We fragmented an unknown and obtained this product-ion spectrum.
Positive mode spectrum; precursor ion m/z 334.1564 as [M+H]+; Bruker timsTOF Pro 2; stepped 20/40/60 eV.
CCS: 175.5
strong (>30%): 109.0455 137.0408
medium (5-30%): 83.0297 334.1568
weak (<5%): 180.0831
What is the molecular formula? C17H20FN3O3
What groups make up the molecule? amide; benzene ring; morpholine; aryl fluoride
Output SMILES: Cc1c(F)cccc1C(=O)N1CCOC(c2nnc(C(C)C)o2)C1
